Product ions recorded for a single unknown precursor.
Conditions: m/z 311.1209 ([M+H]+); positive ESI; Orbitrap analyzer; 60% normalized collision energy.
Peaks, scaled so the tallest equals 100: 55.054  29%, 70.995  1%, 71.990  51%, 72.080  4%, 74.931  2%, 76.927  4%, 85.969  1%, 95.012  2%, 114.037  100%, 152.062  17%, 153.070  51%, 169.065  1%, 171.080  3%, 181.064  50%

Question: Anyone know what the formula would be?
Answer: C18H18N2OS
Question: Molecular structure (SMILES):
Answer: O=C(NC(=S)N1CCCC1)c1ccc(-c2ccccc2)cc1
